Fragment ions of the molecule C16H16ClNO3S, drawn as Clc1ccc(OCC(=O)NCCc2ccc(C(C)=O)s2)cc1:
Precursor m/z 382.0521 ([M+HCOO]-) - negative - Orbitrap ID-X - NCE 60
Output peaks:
ABUNDANT (over 30%) | 44.998 126.011 139.022
LESS ABUNDANT (5 to 30%) | 123.998 126.995 184.016
LOW ABUNDANCE (up to 5%) | 97.011
